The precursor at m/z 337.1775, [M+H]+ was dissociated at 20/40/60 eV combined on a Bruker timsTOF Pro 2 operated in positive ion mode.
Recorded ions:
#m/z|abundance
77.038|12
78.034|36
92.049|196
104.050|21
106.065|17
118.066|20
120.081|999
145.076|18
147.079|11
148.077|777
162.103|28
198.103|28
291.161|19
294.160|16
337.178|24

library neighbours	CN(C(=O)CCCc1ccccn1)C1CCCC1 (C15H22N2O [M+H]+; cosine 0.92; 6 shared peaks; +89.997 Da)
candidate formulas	C16H29ClO5 (-0.4 ppm), C12H25ClF4N4 (-0.5 ppm), C18H20N6O (+1.1 ppm), C10H24F4N6S (-5.1 ppm), C14H26ClFN4O2 (-7.8 ppm); 41 CHNOPSFCl formulas within 10 ppm
formula	C18H20N6O
precursor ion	C18H21N6O+
fragments	148.077 C9H10NO+, 120.081 C8H10N+, 92.049 C6H6N+, 78.034 C5H4N+
groups	amide, benzene ring, pyridine
smiles	Cc1ccc(NC(=O)CCCc2ccccn2)cc1-n1nnnc1C
